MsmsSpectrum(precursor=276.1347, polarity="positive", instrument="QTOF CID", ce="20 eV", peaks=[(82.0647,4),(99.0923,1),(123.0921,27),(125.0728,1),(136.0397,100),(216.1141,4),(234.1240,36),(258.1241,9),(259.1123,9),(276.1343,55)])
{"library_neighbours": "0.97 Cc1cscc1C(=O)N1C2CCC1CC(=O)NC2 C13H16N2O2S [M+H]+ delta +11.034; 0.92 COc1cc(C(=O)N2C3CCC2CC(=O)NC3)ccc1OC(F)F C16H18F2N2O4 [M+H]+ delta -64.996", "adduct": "[M+H]+", "neutral_mass": "275.1270", "formula": "C14H17N3O3", "fragments": "258.1241 C14H16N3O2+; 234.1240 C12H16N3O2+; 216.1141 C12H14N3O+; 136.0397 C7H6NO2+; 123.0921 C7H11N2+; 82.0647 C5H8N+", "groups": "amide, lactam, methoxy, pyridine, pyrrolidine", "smiles": "COc1ccc(C(=O)N2C3CCC2CC(=O)NC3)cn1"}
